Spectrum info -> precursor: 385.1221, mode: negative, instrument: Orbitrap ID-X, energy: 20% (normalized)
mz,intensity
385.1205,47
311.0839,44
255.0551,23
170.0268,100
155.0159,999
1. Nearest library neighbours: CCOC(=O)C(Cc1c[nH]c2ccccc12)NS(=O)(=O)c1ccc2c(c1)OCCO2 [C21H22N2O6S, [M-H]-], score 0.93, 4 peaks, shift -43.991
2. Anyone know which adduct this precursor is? [M-H]-
3. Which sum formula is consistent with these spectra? C20H22N2O4S
4. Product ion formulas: 170.0268 C7H8NO2S-, 155.0159 C7H7O2S-
5. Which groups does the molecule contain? ester, sulfonamide, benzene ring, indole
6. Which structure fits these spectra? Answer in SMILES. CCOC(=O)C(Cc1c[nH]c2ccccc12)NS(=O)(=O)c1ccc(C)cc1
